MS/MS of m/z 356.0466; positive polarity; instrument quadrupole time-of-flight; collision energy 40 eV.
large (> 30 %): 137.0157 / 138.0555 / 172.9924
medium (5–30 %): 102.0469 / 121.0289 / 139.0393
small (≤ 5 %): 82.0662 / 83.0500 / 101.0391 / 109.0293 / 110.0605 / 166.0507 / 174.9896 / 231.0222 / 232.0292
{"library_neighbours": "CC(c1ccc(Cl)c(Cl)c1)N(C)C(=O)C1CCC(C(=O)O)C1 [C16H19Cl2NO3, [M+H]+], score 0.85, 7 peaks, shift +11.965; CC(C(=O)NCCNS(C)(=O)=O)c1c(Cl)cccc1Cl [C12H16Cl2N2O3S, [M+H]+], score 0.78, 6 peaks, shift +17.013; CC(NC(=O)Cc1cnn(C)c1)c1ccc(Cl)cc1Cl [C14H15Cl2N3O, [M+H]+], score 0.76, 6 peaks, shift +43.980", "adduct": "[M+H]+", "neutral_mass": "355.0378", "formula": "C16H15Cl2NO4", "rdbe": "9", "smiles": "Cc1coc(CC(=O)O)c1C(=O)NC(C)c1ccc(Cl)cc1Cl"}
